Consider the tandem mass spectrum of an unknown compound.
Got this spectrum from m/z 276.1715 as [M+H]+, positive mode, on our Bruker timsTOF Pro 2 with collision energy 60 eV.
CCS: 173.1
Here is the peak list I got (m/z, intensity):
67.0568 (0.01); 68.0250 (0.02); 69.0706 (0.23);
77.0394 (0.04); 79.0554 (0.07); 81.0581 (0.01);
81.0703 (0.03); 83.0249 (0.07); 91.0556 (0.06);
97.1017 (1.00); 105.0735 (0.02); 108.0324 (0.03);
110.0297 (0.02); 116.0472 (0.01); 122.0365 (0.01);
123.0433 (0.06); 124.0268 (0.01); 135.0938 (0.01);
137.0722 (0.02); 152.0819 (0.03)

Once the [M+H]+ adduct is accounted for, M = 276.1715 - 1.0073 = 275.1642 Da.
Formula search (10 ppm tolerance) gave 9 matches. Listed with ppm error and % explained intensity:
C8H21N9S +0.6 ppm, 92%
C12H22FN3O3 -1.1 ppm, 89%
C15H21N3O2 +3.1 ppm, 96%
C8H18FN9O +8.7 ppm, 95%
Coverage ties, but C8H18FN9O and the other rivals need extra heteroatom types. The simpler C15H21N3O2 is right (+3.1 ppm; RDBE 7).
What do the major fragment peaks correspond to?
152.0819 C7H10N3O+, loss of C8H12O
97.1017 C7H13+, loss of C8H9N3O2
83.0249 C3H3N2O+, loss of C12H19NO
79.0554 C6H7+, loss of C9H15N3O2
69.0706 C5H9+, loss of C10H13N3O2
Rough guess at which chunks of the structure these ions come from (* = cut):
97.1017 *C1CCCC1(C)C
69.0706 *CCC(*)(C)C
Assigned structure CCCc1nc(-c2noc(C3CCCC3(C)C)n2)co1; molecular formula C15H21N3O2.
